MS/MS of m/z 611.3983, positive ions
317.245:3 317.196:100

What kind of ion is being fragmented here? [2M+Na]+. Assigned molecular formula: C15H26N4O2. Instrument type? Bruker timsTOF Pro 2. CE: 20/40/60 eV combined. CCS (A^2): 241.4.
